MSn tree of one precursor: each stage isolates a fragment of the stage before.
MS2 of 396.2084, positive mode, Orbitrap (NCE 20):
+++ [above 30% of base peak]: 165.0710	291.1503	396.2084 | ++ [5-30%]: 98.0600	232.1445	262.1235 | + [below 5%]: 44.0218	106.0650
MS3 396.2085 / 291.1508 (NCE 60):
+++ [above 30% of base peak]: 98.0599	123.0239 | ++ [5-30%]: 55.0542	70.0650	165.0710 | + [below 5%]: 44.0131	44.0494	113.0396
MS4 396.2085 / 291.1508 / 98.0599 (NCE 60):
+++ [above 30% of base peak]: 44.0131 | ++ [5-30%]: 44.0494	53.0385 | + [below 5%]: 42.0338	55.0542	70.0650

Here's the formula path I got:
C23H27FN3O2+, minus C7H7N gives C16H20FN2O2+, minus C11H12FNO gives C5H8NO+
{"adduct": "[M+H]+", "formula": "C23H26FN3O2", "class": "Carbonyl compounds", "smiles": "O=C(CCCN1CCC2(CC1)C(=O)NCN2c1ccccc1)c1ccc(F)cc1", "name": "spiperone"}
